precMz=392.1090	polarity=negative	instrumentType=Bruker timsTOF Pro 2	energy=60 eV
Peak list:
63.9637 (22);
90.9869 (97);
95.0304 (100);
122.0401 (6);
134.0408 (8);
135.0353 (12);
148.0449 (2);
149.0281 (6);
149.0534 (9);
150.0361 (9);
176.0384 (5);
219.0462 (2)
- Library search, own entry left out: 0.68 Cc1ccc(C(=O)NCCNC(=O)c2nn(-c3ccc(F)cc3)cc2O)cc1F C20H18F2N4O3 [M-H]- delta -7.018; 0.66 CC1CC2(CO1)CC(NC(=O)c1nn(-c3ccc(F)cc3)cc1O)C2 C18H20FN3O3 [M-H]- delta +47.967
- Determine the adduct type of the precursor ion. [M-H]-
- Write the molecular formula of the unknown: C18H20FN3O4S
- Write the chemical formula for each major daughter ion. 176.0384 C6H10NO3S-; 149.0534 C8H6FN2-; 95.0304 C6H4F-; 90.9869 C2H3O2S-; 63.9637 O2S-
- Give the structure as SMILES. O=C(c1nn(-c2ccc(F)cc2)cc1O)N1CCC2(CCC2)S(=O)(=O)CC1
